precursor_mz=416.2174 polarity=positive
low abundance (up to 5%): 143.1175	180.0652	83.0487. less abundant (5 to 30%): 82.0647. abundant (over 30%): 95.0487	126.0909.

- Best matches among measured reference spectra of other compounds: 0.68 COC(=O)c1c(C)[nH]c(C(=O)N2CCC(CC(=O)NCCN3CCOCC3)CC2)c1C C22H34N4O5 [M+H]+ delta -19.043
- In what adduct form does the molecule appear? [M+H]+
- What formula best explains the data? C22H29N3O5
- Note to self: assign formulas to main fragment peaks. 143.1175 C7H15N2O+; 126.0909 C7H12NO+; 95.0487 C6H7O+; 82.0647 C5H8N+
- Index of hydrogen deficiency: 10
- Give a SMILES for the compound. COC(=O)c1c(C)[nH]c(C(=O)N2CCC(CC(=O)NCc3ccc(C)o3)CC2)c1C
- Instrument: Orbitrap ID-X
- Collision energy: NCE 60
